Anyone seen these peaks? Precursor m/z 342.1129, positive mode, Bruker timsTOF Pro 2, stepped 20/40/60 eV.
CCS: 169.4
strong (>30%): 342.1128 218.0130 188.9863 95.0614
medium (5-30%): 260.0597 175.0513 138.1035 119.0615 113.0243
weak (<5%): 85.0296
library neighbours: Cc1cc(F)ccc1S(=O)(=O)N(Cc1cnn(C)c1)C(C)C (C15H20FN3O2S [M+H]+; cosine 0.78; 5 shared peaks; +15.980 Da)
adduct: [M+H]+
formula: C14H19N3O5S
precursor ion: C14H20N3O5S+
fragments: 260.0597 C10H14NO5S+, 218.0130 C7H8NO5S+, 188.9863 C6H5O5S+, 138.1035 C7H12N3+, 119.0615 C7H7N2+, 113.0243 C5H5O3+, 95.0614 C5H7N2+, 85.0296 C4H5O2+
smiles: c1c(CN(C(C)C)S(=O)(=O)c2ccc(C(=O)OC)o2)cnn1C
